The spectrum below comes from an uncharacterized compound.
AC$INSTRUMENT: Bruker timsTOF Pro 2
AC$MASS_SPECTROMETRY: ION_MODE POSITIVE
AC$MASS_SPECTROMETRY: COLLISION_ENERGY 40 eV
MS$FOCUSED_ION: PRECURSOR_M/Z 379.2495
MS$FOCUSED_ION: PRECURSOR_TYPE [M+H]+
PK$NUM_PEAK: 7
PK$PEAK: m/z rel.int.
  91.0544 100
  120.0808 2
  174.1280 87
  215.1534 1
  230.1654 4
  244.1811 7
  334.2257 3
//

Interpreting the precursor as [M+H]+ gives M = 379.2495 - 1.0073, i.e. 378.2422 Da.
There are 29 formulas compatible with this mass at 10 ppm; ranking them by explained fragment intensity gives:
C23H30N4O +0.7 ppm, 100%
C20H31FN4O2 -2.3 ppm, 100%
C21H35N2O2P -3.7 ppm, 100%
C22H35ClN2O -4.1 ppm, 100%
C16H27FN10 +4.8 ppm, 98%
Fragment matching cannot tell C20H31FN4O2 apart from C23H30N4O; the correct formula is C23H30N4O (+0.7 ppm, RDBE 11).
Diagnostic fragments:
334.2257 C22H28N3+, loss of formamide (or NH3 + CO) (CH3NO)
244.1811 C15H22N3+, loss of C8H9NO
230.1654 C14H20N3+, loss of C9H11NO
174.1280 C12H16N+, loss of C11H15N3O
91.0544 C7H7+, loss of C16H24N4O; benzyl/tropylium
For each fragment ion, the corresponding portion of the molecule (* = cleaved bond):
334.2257 *CN1CCc2ccc(NC3CCN(Cc4ccccc4)CC3)cc2C1
230.1654 *N1CCC(Nc2ccc3c(c2)CN(*)CC3)CC1
174.1280 *C1CCN(Cc2ccccc2)CC1
91.0544 *Cc1ccccc1
Result: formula C23H30N4O, SMILES c1cc2c(cc1NC1CCN(Cc3ccccc3)CC1)CN(CC(N)=O)CC2
